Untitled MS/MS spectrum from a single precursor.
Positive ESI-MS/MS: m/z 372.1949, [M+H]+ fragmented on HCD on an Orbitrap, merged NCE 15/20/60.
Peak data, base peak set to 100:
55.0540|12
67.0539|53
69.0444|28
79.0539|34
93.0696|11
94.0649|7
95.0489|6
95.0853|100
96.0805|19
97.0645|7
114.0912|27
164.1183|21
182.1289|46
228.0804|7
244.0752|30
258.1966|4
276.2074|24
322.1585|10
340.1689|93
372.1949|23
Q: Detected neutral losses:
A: CH4O (methanol) to 340.1689
Q: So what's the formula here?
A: C17H29N3O4S
Q: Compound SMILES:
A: COC1(CS(=O)(=O)NC2CC(Cn3cccn3)CC2O)CCCCC1
